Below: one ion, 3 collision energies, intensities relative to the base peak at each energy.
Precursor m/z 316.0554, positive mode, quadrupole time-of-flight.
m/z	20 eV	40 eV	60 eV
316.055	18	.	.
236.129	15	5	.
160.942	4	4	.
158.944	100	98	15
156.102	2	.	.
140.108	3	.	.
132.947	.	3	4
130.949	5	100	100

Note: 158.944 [C5H4BrO+] is the top peak at low CE, replaced by 130.949 [C4H4Br+] once the energy is high.
adduct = [M+H]+
fragments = 236.129 C13H18NO3+, 158.944 C5H4BrO+, 130.949 C4H4Br+
formula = C13H18BrNO3
smiles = Brc1ccc(CN2CCC(CC)(C(=O)O)CC2)o1
